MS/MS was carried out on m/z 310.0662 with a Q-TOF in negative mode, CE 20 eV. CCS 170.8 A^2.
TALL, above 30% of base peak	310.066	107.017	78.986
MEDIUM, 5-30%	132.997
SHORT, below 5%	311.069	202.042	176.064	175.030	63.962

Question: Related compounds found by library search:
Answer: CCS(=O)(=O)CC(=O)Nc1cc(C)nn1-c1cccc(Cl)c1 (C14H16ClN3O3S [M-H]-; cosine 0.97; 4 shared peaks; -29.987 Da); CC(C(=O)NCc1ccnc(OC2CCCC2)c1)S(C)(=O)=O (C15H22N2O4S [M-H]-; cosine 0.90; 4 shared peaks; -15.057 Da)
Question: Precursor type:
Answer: [M-H]-
Question: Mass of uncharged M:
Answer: 311.0740
Question: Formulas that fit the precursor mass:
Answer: C8H15ClFN7OS (+1.1 ppm), C13H14FN3O3S (-1.7 ppm), C11H19FNO4PS (-7.0 ppm), C9H15F5NO3P (+8.1 ppm); 60 CHNOPSFCl formulas within 10 ppm
Question: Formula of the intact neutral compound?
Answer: C13H14FN3O3S
Question: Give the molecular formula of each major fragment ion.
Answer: 202.042 C10H5FN3O-; 132.997 C4H5O3S-; 107.017 C3H7O2S-; 78.986 CH3O2S-
Question: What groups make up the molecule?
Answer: amide, sulfone, benzene ring, pyrazole, aryl fluoride
Question: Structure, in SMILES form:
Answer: O=C(CS(=O)(=O)CC)Nc1ccc(-n2cccn2)c(F)c1
